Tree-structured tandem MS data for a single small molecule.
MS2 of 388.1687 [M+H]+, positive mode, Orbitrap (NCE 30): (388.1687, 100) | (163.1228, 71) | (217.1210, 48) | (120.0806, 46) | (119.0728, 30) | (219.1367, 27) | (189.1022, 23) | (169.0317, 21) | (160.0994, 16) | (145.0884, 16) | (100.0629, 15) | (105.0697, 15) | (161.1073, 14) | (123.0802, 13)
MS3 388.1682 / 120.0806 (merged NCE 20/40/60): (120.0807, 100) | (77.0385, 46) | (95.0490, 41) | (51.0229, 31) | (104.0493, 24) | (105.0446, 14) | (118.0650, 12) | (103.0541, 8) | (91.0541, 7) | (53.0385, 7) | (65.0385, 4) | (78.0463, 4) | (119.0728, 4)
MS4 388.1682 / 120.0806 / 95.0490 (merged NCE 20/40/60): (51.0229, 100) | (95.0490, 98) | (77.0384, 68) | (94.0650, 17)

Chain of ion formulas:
C20H26N3O3S+, minus C12H16N2O3S gives C8H10N+
Suggest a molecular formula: C20H25N3O3S. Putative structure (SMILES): Cc1ccc(C)c(S(=O)(=O)NCC(=O)N2CCN(c3ccccc3)CC2)c1.
